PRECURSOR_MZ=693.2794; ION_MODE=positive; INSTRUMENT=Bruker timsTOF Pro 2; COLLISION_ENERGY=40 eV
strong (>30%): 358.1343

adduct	[2M+Na]+
neutral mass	335.1445
formula	C17H19F2N3O2
